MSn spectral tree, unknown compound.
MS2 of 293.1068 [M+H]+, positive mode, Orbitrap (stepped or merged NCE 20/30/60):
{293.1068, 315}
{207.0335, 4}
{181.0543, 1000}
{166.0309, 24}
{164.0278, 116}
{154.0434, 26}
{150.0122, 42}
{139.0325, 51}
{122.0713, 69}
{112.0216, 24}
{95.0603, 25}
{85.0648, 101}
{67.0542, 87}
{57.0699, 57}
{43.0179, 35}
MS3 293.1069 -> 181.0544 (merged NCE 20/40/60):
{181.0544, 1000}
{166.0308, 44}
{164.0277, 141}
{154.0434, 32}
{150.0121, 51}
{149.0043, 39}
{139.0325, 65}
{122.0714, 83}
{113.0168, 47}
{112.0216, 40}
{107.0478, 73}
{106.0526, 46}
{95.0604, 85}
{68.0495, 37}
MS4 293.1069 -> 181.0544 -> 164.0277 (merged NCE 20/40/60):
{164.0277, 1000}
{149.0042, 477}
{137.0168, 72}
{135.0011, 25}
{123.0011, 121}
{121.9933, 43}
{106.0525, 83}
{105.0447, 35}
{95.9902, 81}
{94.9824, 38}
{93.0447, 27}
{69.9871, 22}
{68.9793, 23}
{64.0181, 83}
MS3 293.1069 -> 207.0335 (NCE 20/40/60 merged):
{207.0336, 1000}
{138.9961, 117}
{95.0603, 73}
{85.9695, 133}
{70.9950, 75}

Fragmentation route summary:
C13H17N4O2S+ -(C6H8O2)-> C7H9N4S+ -(H3N)-> C7H6N3S+
C13H17N4O2S+ -(C5H10O)-> C8H7N4OS+
- Molecular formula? C13H16N4O2S
- Structure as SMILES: C1(C(=O)Nc2nc(-c3cnn(C)c3)cs2)CCOCC1
